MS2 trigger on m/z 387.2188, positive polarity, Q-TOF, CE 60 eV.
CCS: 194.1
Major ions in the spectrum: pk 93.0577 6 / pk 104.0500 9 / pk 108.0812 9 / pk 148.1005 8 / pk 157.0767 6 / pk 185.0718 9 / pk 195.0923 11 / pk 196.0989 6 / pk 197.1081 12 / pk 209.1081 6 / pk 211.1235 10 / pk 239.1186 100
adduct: [M+H]+
formula: C24H26N4O
smiles: O=C(c1nc(-c2ccccc2)n2c1CCCCC2)N1CCCC1c1ccncc1
